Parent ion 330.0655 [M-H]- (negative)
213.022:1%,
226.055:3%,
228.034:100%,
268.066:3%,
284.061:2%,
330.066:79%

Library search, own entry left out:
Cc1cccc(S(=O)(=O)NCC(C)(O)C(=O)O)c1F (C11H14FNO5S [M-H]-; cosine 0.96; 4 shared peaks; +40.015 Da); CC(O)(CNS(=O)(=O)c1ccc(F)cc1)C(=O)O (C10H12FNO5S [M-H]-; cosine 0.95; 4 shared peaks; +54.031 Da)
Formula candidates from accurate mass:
C13H17NO7S (+0.6 ppm), C9H20Cl2N5O2P (-1.2 ppm), C8H18ClN5O5S (+3.2 ppm), C12H18ClF3NO2P (+3.6 ppm), C11H12ClF2N7O (-9.7 ppm); 75 CHNOPSFCl formulas within 10 ppm
Based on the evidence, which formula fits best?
C13H17NO7S
Give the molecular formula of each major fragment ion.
268.066 C12H14NO4S-, 228.034 C9H10NO4S-
Elucidated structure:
CC(O)(CNS(=O)(=O)c1cccc(C(=O)OC)c1C)C(=O)O
Which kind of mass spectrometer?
Bruker timsTOF Pro 2
Collision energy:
20 eV
Collision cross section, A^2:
171.6
